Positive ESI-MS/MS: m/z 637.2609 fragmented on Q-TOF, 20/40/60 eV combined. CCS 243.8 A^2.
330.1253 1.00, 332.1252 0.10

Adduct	[2M+Na]+
Formula	C15H21N3O2S
